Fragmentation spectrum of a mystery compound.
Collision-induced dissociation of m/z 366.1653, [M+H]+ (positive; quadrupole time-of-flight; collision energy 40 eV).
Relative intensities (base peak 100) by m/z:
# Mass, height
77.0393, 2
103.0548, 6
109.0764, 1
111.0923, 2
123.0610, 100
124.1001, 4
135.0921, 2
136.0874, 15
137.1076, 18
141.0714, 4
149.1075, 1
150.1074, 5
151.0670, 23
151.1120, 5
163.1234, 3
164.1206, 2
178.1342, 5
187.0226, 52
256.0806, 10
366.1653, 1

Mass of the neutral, [M+H]+ basis: 366.1653 - 1.0073 = 365.1580 Da
formula_candidates=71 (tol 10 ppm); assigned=C18H24FN3O2S; error=+1.9 ppm; rdbe=8
Product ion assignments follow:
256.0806 C12H15FNO2S+, loss of C6H10N2
187.0226 C8H8FO2S+, loss of C10H17N3
178.1342 C10H16N3+, loss of C8H9FO2S
163.1234 C10H15N2+, loss of C8H10FNO2S
137.1076 C8H13N2+, loss of C10H12FNO2S
136.0874 C7H10N3+, loss of C11H15FO2S
124.1001 C7H12N2+, loss of C11H13FNO2S
123.0610 C8H8F+, loss of C10H17N3O2S
103.0548 C8H7+, loss of C10H18FN3O2S
Parts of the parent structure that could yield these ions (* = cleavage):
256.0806 *C1CCCN1S(=O)(=O)c1cc(C)c(F)c(C)c1
187.0226 *S(=O)(=O)c1cc(C)c(F)c(C)c1
178.1342 *N1CCCC1c1c(C)nn(C)c1C
163.1234 *CCCC(*)c1c(C)nn(C)c1C
Taken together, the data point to 4-[1-(4-fluoro-3,5-dimethylbenzenesulfonyl)pyrrolidin-2-yl]-1,3,5-trimethyl-1H-pyrazole (C18H24FN3O2S; Cc1cc(S(=O)(=O)N2CCCC2c2c(C)nn(C)c2C)cc(C)c1F).
